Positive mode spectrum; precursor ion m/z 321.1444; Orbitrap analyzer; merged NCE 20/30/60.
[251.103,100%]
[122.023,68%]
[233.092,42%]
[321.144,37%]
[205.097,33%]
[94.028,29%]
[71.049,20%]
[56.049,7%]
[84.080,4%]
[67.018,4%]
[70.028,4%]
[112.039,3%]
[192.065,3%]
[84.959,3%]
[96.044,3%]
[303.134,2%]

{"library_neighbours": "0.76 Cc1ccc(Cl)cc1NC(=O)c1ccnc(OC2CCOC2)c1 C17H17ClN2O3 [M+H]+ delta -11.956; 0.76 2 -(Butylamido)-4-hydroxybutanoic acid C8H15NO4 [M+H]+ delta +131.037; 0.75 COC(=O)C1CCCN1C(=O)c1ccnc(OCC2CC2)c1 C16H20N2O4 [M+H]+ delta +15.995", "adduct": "[M+H]+", "formula": "C16H20N2O5", "fragments": "251.103 C12H15N2O4+; 233.092 C12H13N2O3+; 122.023 C6H4NO2+", "diagnostic_ions": "84.080 = tetrahydropyridinium (piperidine type)", "rdbe": "8", "smiles": "OC(=O)C1CCCN(C(=O)c2ccnc(OC3CCOC3)c2)C1"}
